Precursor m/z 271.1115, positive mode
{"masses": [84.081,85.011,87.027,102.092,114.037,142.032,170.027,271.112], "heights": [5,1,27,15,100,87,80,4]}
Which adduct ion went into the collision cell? [M+H]+. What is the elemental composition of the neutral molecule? C12H18N2O3S. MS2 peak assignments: 170.027 C7H8NO2S+; 142.032 C6H8NOS+; 114.037 C5H8NS+; 102.092 C5H12NO+; 84.081 C5H10N+. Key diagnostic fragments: 84.081 = tetrahydropyridinium (piperidine type). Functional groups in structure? amide; alcohol; piperidine; thiazole. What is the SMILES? Cc1sc(=O)n(CC(=O)N2CCCC(O)C2)c1C. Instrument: Bruker timsTOF Pro 2. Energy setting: 20/40/60 eV combined. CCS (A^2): 157.6.
